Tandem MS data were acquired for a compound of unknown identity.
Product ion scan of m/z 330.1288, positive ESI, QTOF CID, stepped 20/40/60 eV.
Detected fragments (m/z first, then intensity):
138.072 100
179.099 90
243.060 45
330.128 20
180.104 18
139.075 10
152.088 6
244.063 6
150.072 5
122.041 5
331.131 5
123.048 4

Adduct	[M+H]+
Neutral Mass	329.1209
Precursor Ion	C14H21FN3O3S+
Fragments	243.060 C10H12FN2O2S+, 179.099 C10H12FN2+, 138.072 C8H9FN+
Neutral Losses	C4H9NO (morpholine) to 243.060
Formula	C14H20FN3O3S
Rdbe	6
Groups	aniline nitrogen; sulfonamide; benzene ring; piperazine; morpholine; aryl fluoride
Smiles	O=S(=O)(N1CCOCC1)N1CCN(c2ccc(F)cc2)CC1
